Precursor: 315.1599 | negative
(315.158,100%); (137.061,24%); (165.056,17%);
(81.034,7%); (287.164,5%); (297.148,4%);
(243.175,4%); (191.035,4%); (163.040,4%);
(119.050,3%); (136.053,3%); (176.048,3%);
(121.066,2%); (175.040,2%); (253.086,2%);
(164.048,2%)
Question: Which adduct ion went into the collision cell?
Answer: [M-H]-
Question: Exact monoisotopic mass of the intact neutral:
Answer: 316.1675
Question: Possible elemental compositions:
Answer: C19H24O4 (-0.9 ppm), C13H25N4O3P (+2.4 ppm), C14H24F4O3 (+3.2 ppm), C16H25FO5 (-4.5 ppm), C12H21F5N4 (-4.6 ppm); 17 CHNOPSFCl formulas within 5 ppm
Question: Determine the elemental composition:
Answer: C19H24O4
Question: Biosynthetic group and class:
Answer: Polyketides; Aromatic polyketides
Question: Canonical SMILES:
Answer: CCC(C)C=C(C)C=CC(=O)Cc1cc(O)c(C)c(O)c1C=O
Question: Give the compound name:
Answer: 6-[(3E,5E,7S)-5,7-dimethyl-2-oxonona-3,5-dienyl]-2,4-dihydroxy-3-methylbenzaldehyde
Question: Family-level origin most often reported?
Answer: Trichocomaceae
Question: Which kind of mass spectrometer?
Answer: Orbitrap ID-X
Question: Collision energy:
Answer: stepped or merged NCE 20/45/60
